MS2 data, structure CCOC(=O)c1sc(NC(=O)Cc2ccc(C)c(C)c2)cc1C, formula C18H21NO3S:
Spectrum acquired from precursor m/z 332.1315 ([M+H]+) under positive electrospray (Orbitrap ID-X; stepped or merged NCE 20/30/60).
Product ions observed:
x=186.0582 y=999 = C8H12NO2S+
x=119.0853 y=312 = C9H11+
x=113.0292 y=258 = C5H7NS+
x=114.0370 y=198 = C5H8NS+
x=158.0269 y=172 = C6H8NO2S+
x=81.0571 y=164
x=332.1306 y=74 = C18H22NO3S+
x=140.0163 y=44 = C6H6NOS+
x=109.0884 y=42
x=94.0649 y=37
x=304.1003 y=27 = C16H18NO3S+
x=91.0540 y=26 = C7H7+
